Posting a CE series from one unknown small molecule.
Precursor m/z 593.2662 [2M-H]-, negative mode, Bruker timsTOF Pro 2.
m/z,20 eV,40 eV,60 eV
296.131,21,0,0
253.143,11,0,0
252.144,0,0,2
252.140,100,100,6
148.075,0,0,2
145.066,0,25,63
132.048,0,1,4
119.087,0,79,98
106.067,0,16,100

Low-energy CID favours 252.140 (C17H18NO-), whereas high-energy CID favours 106.067 (C7H8N-).
fragments: 296.131 C18H18NO3-, 252.140 C17H18NO-, 145.066 C10H9O-, 119.087 C9H11-, 106.067 C7H8N-
formula: C18H19NO3
smiles: Cc1ccc(C)c(CC(=O)Nc2cccc(CC(=O)O)c2)c1
